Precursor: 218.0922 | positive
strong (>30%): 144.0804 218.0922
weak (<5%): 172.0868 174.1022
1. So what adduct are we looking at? [M+H]+
2. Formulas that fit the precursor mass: C11H11N3O2 (-0.9 ppm), C8H15ClF3N (+1.9 ppm), C6H12ClN7 (+3.0 ppm)
3. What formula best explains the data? C11H11N3O2
4. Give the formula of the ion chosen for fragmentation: C11H12N3O2+
5. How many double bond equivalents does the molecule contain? 8
6. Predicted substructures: carboxylic acid; benzene ring
7. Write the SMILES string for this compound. C(=O)(O)Cc1nnn(-c2ccccc2)c1C
8. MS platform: Orbitrap ID-X
9. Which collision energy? 15% (normalized)
